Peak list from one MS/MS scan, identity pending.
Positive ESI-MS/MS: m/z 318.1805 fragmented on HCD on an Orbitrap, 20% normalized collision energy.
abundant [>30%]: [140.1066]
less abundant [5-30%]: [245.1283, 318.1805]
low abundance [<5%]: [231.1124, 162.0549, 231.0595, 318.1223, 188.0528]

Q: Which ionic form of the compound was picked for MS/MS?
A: [M+H]+
Q: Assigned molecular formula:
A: C17H23N3O3
Q: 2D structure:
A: O=C(Nc1cccc(C(=O)NC)c1)C1(N2CCOCC2)CCC1
